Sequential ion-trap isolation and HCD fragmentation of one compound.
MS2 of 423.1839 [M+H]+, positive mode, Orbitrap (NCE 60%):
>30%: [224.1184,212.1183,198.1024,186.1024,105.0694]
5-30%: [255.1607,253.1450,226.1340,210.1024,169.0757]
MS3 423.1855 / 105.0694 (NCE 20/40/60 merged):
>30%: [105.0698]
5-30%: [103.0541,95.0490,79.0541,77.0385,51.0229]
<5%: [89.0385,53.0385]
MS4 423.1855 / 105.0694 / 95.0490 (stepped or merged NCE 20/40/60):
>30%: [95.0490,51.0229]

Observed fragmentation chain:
C23H27N4O2S+, minus C15H18N4O2S gives C8H9+
formula	C23H26N4O2S
smiles	Cc1ccccc1-c1ccc(N2CCN(S(=O)(=O)CCc3ccccc3)CC2)nn1
